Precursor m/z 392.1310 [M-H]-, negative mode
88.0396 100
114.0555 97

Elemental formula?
C14H23N3O10
Write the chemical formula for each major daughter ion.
114.0555 C5H8NO2-
Ontology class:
Carboxylic acids and derivatives / Pentacarboxylic acids and derivatives
Compound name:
Pentetic acid
Structure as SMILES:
O=C(O)CN(CCN(CC(=O)O)CC(=O)O)CCN(CC(=O)O)CC(=O)O
Instrument:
Orbitrap ID-X
Which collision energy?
NCE 60
